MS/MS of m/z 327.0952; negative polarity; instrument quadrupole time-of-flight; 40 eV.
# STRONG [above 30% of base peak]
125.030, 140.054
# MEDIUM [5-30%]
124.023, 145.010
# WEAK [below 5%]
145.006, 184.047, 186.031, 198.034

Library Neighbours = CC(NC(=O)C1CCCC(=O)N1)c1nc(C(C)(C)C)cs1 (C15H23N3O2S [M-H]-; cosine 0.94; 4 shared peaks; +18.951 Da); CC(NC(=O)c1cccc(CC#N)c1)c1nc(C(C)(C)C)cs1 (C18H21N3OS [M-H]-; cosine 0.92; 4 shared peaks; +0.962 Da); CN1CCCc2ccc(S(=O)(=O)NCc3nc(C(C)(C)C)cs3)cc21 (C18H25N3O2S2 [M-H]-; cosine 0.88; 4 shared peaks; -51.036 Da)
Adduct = [M-H]-
Neutral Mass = 328.1028
Formula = C13H20N4O2S2
Fragments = 140.054 C7H10NS-; 125.030 C6H7NS-; 124.023 C6H6NS-
Rdbe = 6
Smiles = CC(NS(=O)(=O)c1cnn(C)c1)c1nc(C(C)(C)C)cs1
